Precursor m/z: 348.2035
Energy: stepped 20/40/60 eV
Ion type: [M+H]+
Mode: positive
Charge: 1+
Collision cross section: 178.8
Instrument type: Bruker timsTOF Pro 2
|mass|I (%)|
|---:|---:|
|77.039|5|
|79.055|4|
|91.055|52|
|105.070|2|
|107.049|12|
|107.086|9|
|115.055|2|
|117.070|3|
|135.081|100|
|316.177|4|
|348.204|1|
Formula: C17H25N5O3
Rdbe: 8
Groups: alcohol, methoxy, benzene ring, piperidine
Smiles: CCOc1ccccc1Cn1nnnc1N1CCC(CO)(OC)CC1
